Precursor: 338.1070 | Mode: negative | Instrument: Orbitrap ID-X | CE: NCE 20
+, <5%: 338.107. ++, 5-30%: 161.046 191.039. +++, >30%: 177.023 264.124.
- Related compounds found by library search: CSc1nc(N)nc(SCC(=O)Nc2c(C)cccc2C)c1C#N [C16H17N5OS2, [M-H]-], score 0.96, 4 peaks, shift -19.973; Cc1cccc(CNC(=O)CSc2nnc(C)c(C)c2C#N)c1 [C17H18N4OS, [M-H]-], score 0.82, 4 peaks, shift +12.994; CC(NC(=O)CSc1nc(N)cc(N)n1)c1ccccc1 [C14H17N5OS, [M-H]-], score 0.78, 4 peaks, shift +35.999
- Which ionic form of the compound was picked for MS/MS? [M-H]-
- Predicted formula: C17H17N5OS
- Precursor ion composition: C17H16N5OS-
- Assign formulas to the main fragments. 191.039 C8H7N4S-
- SMILES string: Cc1ccc(C)c(NC(=O)CSc2ncnc3nc(C)ncc23)c1
